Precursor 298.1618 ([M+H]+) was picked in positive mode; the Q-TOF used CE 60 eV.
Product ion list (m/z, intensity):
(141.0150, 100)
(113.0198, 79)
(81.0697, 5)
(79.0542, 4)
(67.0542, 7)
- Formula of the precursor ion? C16H22F2NO2+
- Deduce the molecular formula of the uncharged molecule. C16H21F2NO2
- rdbe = 6
- Please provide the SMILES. COCCC1(CNC(=O)c2cc(F)ccc2F)CCCC1
